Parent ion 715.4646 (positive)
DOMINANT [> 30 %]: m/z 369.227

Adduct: [2M+Na]+
Formula: C19H30N4O2
Instrument: Bruker timsTOF Pro 2
Collision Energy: stepped 20/40/60 eV
Ccs: 275.5
